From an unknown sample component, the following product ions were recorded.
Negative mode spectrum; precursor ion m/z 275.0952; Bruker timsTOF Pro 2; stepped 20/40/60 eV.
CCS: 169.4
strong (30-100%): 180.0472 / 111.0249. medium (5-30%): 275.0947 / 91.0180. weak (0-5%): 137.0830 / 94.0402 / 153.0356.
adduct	[M-H]-
formula	C13H13FN4O2
smiles	CC1c2nncn2CCN1C(=O)c1cccc(F)c1O
name	2-fluoro-6-{8-methyl-5H,6H,7H,8H-[1,2,4]triazolo[4,3-a]pyrazine-7-carbonyl}phenol
